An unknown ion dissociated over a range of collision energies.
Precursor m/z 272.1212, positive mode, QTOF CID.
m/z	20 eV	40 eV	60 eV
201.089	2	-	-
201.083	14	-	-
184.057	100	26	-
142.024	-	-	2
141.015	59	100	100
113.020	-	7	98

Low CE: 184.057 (C9H8F2NO+) most intense. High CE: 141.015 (C7H3F2O+) most intense.
ADDUCT: [M+H]+
FORMULA: C12H15F2N3O2
SMILES: CCNC(=O)NCCNC(=O)c1ccc(F)cc1F
NAME: N-{2-[(ethylcarbamoyl)amino]ethyl}-2,4-difluorobenzamide
